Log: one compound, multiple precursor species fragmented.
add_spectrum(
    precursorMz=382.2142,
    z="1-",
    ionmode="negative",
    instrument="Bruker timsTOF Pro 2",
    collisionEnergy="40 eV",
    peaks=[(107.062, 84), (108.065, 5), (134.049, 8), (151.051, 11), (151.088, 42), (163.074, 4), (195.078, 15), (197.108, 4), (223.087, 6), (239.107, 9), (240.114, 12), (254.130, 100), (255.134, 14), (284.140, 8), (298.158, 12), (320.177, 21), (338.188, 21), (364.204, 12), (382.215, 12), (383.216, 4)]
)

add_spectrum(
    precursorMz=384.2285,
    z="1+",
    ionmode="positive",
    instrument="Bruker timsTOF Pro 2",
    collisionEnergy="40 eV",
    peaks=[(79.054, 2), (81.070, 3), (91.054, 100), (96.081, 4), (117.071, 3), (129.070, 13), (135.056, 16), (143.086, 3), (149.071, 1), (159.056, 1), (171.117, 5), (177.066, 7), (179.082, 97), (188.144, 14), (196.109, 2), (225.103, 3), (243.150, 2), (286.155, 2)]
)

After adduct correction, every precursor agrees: 383.2215 from 382.2142 as [M-H]-, 383.2212 from 384.2285 as [M+H]+.
Formula: C22H29N3O3
Fragments: from the [M-H]- precursor, 338.188 C20H24N3O2-; 320.177 C20H22N3O-; 254.130 C15H16N3O-; 151.088 C8H11N2O-; 107.062 C6H7N2-
Smiles: CC1Cc2c(C(=O)N(Cc3ccccc3)CC3(O)CCCC3)n[nH]c2C(C)O1
